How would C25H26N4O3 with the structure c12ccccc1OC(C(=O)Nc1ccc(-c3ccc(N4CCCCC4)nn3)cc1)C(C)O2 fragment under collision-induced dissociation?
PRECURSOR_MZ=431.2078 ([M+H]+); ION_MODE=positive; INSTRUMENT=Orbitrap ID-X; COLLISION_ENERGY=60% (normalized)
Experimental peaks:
Peak m/z: 431.207 323.187 256.144 255.161 254.153 240.113 213.103 173.071 172.087 84.081
rel. int.: 4 100 6 6 2 7 3 4 22 4
annotation: [C25H27N4O3+] [C19H23N4O+] - [C15H19N4+] - [C14H14N3O+] - - [C10H10N3+] [C5H10N+]
